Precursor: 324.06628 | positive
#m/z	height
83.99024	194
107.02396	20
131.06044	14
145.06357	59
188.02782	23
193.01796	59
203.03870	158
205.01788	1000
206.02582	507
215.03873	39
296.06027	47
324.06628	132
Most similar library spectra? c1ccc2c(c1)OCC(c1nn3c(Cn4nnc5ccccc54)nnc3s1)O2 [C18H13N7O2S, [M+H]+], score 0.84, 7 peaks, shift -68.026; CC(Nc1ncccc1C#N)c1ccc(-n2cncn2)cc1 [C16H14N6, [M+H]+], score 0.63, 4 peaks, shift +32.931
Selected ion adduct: [M+H]+
Formula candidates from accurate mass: C8H8F3N7O4 (+0.1 ppm), C14H9N7OS (+0.2 ppm), C16H12F3NOS (-0.5 ppm), C10H12ClF2N5O3 (-2.1 ppm), C11H16ClFN3O3P (-3.7 ppm); 40 CHNOPSFCl formulas within 5 ppm
Elemental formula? C14H9N7OS
Annotate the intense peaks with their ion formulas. 206.02582 C8H6N4OS+; 205.01788 C8H5N4OS+; 193.01796 C7H5N4OS+
In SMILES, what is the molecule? c1coc(-c2nn3c(Cn4nnc5ccccc54)nnc3s2)c1
Instrument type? Orbitrap ID-X
Which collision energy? NCE 20
